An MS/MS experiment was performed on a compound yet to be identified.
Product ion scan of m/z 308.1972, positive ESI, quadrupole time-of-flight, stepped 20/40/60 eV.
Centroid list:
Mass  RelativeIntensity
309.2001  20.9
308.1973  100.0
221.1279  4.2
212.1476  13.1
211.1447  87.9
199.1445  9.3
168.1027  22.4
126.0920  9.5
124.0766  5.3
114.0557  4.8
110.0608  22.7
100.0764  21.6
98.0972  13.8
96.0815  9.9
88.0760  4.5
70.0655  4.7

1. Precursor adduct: [M+H]+
2. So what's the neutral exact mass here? 307.1896
3. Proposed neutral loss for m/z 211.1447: C5H7NO
4. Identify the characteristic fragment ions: 100.0764 = methylene-morpholinium
5. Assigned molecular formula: C16H25N3O3
6. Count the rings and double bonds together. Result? 6
7. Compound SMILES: N1(Cc2nc(C)c(C)o2)CCCC(C(=O)N2CCOCC2)C1
